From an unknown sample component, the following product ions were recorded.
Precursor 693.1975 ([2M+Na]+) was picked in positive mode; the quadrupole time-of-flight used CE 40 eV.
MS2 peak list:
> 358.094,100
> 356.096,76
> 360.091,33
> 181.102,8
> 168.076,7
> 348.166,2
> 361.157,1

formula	C16H18ClN3O3
groups	amide; phenol; benzene ring; aryl chloride
smiles	O=C(Cc1noc(-c2ccc(O)c(Cl)c2)n1)NC1CCCCC1
